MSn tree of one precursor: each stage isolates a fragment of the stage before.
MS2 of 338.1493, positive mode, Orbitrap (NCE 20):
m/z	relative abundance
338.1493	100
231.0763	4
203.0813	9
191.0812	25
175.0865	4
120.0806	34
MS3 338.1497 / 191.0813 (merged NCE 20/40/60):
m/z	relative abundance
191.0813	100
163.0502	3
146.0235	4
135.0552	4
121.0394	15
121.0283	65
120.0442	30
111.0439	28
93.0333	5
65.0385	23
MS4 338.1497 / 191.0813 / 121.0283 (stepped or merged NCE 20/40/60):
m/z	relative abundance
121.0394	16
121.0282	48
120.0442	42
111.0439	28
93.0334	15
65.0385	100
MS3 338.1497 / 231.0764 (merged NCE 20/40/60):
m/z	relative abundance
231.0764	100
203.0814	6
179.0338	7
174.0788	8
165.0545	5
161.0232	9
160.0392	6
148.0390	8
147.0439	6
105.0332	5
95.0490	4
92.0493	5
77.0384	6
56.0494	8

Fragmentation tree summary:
C19H20N3O3+, minus C9H9NO gives C10H11N2O2+
C19H20N3O3+, minus C7H9N gives C12H11N2O3+
{"adduct": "[M+H]+", "formula": "C19H19N3O3", "smiles": "c1ccc(-c2nnc(CC)o2)cc1OCC(=O)Nc1ccccc1C"}
